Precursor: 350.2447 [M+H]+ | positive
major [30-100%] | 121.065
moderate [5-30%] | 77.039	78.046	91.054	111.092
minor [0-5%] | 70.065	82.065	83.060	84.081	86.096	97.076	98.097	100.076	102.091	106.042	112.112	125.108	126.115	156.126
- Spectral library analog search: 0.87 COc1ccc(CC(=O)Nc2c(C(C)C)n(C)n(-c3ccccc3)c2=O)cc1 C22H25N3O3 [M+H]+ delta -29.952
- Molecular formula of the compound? C19H31N3O3
- Label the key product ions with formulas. 156.126 C8H16N2O+; 121.065 C8H9O+; 111.092 C6H11N2+; 91.054 C7H7+; 84.081 C5H10N+; 82.065 C5H8N+; 78.046 C6H6+; 77.039 C6H5+
- Which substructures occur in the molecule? amide; alcohol; methoxy; tertiary amine; benzene ring; piperazine
- Translate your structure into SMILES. CCC1CN(CC(=O)NCc2ccc(OC)cc2)CCN1CC(C)O
- Instrument: Bruker timsTOF Pro 2
- Which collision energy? 60 eV
- CCS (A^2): 187.3
